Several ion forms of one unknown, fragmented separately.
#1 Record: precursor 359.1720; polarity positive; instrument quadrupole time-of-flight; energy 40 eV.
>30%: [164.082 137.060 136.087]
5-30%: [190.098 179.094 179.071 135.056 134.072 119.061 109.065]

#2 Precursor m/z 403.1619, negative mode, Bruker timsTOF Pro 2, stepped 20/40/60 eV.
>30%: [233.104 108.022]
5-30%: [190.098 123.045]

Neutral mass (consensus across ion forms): 358.1647 from 359.1720 as [M+H]+, 358.1637 from 403.1619 as [M+HCOO]-
Question: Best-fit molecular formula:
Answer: C18H22N4O4
Question: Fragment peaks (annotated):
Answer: from the [M+H]+ precursor, 190.098 C10H12N3O+; 164.082 C8H10N3O+; 137.060 C8H9O2+; 136.087 C7H10N3+; 135.056 C7H7N2O+
Question: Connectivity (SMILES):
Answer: COc1ccc(OCCC(=O)N2CCc3c(cnn3C)C2C(N)=O)cc1
